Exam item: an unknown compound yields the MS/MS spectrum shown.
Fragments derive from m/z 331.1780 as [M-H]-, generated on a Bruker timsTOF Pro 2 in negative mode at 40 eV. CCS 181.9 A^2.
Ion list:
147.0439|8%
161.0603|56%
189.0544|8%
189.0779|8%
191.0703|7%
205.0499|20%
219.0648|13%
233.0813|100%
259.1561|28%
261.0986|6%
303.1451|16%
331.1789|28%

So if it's [M-H]-, the molecule itself is 331.1780 + 1.0073 = 332.1853 Da.
Formula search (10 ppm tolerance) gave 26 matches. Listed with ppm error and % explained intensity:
C10H24N10OS -0.8 ppm, 86%
C17H24N4O3 +1.3 ppm, 100%
C12H25ClN8O +3.9 ppm, 87%
C17H24F4N2 -6.9 ppm, 74%
Fragment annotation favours C17H24N4O3, with a +1.3 ppm error and RDBE of 8.
Can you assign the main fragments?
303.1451 C15H19N4O3-, loss of ethylene (C2H4)
261.0986 C12H13N4O3-, loss of C5H10
259.1561 C14H19N4O-, loss of C3H4O2
219.0648 C10H9N3O3-, loss of C7H14N
189.0779 C9H9N4O-, loss of C8H14O2
Matched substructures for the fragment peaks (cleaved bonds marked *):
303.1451 *OC(=O)c1c(C)nn2c(=O)cc(CN(C)C(C)C3CC3)[nH]c12
261.0986 *N(C)Cc1cc(=O)n2nc(C)c(C(=O)OCC)c2[nH]1
259.1561 *c1c(C)nn2c(=O)cc(CN(C)C(C)C3CC3)[nH]c12
219.0648 *c1cc(=O)n2nc(C)c(C(=O)OCC)c2[nH]1
The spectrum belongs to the C17H24N4O3 compound CCOC(=O)c1c(C)nn2c(=O)cc(CN(C)C(C)C3CC3)[nH]c12.
